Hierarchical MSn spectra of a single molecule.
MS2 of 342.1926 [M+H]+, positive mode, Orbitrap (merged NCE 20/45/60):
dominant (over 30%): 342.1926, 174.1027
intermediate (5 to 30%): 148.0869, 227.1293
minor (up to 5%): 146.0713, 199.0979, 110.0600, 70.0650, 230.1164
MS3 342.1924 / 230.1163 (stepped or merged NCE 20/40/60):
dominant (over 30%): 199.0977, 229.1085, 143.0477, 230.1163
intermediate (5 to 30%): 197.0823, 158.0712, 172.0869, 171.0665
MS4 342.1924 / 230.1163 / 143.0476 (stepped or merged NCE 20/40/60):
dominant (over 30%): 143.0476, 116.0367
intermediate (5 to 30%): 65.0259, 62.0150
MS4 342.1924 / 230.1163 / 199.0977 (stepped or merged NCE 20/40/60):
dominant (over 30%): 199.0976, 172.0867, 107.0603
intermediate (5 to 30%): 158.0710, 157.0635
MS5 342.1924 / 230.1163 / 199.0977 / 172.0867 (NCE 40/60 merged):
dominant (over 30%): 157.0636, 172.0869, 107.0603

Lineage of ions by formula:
C18H24N5O2+, minus C6H10NO gives C12H14N4O+, minus C4H9NO gives C8H5N3+
C18H24N5O2+, minus C6H10NO gives C12H14N4O+, minus CH3O gives C11H11N4+, minus CHN gives C10H10N3+
Q: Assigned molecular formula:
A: C18H23N5O2
Q: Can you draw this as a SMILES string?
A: Cc1noc(C)c1CC(=O)N(C)C1CN(c2cc3c(nn2)CCC3)C1
